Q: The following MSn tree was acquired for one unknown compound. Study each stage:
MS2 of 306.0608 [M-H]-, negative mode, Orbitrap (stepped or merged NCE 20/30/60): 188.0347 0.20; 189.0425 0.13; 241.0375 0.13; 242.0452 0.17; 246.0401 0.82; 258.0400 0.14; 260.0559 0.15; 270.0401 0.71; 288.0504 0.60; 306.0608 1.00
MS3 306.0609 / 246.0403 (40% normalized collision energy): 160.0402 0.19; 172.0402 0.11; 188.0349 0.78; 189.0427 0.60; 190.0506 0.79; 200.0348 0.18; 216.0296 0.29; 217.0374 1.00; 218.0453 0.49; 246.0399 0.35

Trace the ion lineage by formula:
C14H12NO7-, minus C2H4O2 gives C12H8NO5-
What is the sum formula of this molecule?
C14H13NO7
Structure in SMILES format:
O=C1NC2C(=CC(O)C(O)C2O)c2cc3c(c(O)c21)OCO3
Compound:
Narciclasine
